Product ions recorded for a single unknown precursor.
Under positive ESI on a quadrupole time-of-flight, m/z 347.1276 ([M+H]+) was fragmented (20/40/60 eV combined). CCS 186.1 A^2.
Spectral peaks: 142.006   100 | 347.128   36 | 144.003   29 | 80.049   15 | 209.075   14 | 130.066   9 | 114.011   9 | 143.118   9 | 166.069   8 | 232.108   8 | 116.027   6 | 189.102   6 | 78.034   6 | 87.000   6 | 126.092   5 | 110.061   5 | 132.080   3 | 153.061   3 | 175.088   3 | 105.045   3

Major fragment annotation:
232.108 C12H14N3O2+, 189.102 C11H13N2O+, 142.006 C6H5ClNO+, 130.066 C9H8N+, 116.027 C5H7ClN+, 114.011 C5H5ClN+, 80.049 C5H6N+, 78.034 C5H4N+
Composition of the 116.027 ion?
C5H7ClN+
Fragment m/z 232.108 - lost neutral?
C5H6ClN
Molecular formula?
C17H19ClN4O2
Which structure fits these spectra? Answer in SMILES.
CN1C(=O)CC(CNC(=O)c2cc(Cl)cn2C)C1c1ccncc1
